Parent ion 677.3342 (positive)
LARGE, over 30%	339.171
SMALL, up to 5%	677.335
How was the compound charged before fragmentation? [2M+H]+. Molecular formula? C20H22N2O3. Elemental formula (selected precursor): C40H45N4O6+. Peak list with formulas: 339.171 C20H23N2O3+. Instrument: Bruker timsTOF Pro 2. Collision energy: 20 eV. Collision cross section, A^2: 247.8.
